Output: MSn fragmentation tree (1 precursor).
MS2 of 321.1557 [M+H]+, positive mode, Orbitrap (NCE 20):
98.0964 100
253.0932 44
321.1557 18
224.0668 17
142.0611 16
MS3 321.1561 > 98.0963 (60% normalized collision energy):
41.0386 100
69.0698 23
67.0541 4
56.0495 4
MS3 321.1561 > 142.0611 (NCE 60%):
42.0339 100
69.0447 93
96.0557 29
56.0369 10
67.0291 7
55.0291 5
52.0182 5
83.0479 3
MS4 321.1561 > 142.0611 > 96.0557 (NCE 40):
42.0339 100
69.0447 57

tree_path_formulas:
C15H21N4O4+ -(C9H9N3O4)-> C6H12N+
C15H21N4O4+ -(C10H13NO2)-> C5H8N3O2+ -(CH2O2)-> C4H6N3+
- Which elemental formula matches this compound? C15H20N4O4
- Proposed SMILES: O=C(O)Cn1cc(NC(=O)C2CC(=O)N(C3CCCC3)C2)cn1
